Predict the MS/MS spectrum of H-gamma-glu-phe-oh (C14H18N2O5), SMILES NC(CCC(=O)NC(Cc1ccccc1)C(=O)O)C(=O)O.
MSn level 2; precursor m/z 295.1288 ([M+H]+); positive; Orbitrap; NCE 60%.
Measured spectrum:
big peaks (above 30% of base peak): 120.081 [C8H10N+] 84.044 [C4H6NO+]. mid-size peaks (5-30%): 103.054 [C8H7+] 56.049 [C3H6N+]. small peaks (below 5%): 107.049 186.091 [C12H12NO+] 93.070 [C7H9+] 79.054 [C6H7+].
